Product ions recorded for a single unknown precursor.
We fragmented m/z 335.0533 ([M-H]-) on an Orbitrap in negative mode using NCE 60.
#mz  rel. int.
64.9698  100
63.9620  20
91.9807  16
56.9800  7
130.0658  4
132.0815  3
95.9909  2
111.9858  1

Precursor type [M-H]-; M(neutral) = 335.0533 + 1.0073 = 336.0606 Da.
Got 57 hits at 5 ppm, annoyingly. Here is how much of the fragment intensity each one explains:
C7H18ClFN6O2S2 +0.2 ppm, 98%
C15H16N2O3S2 +1.0 ppm, 100%
C12H17FN2O4S2 -2.4 ppm, 100%
C10H11F3N6O2S -3.1 ppm, 100%
Tie-break: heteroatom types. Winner C15H16N2O3S2 (+1.0 ppm, RDBE 9); runner-up C12H17FN2O4S2 needs more element kinds.
Diagnostic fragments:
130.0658 C9H8N-, loss of C6H7NO3S2
91.9807 CH2NO2S-, loss of C14H13NOS
64.9698 HO2S-, loss of C15H14N2OS
63.9620 O2S-, loss of C15H15N2OS
Fragmentation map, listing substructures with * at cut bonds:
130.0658 *N1CCc2cccc(C)c21
91.9807 *S(=O)(=O)NC
So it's CNS(=O)(=O)c1csc(C(=O)N2CCc3cccc(C)c32)c1, which fits C15H16N2O3S2.
